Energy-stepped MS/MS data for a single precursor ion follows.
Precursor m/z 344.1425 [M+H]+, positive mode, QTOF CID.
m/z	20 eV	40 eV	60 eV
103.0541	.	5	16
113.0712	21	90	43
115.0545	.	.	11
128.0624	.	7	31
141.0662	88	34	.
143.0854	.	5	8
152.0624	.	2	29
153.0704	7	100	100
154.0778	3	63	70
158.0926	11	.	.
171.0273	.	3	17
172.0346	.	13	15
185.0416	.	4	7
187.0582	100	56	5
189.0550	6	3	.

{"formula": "C18H21N3O2S", "smiles": "O=C(CN1CCCNC1=O)NC(Cc1ccccc1)c1cccs1"}
